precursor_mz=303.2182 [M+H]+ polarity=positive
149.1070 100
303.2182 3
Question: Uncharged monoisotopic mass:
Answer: 302.2107
Question: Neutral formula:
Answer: C17H26N4O
Question: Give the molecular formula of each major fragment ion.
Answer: 149.1070 C9H13N2+
Question: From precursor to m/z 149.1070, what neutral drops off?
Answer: C8H14N2O
Question: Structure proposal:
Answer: Cn1nc2c(c1CN1CCN(C(=O)C3CC3)CC1)CCCC2
Question: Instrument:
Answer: Orbitrap ID-X
Question: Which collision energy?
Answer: 30% (normalized)
